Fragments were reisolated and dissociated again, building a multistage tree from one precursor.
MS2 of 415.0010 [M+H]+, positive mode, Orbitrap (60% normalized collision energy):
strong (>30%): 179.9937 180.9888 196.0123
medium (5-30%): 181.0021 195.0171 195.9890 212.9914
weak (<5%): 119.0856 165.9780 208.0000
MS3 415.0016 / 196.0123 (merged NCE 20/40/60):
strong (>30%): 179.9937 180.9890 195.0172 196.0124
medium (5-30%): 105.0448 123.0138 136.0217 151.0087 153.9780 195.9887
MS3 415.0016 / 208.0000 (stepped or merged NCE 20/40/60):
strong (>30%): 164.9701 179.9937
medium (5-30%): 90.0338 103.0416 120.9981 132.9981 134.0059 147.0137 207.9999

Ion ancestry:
C16H16ClN2O3S3+, minus C8H8ClO3S gives C8H8N2S2+
Neutral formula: C16H15ClN2O3S3
Annotated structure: CSc1nc2ccc(S(=O)(=O)NCCOc3ccc(Cl)cc3)cc2s1
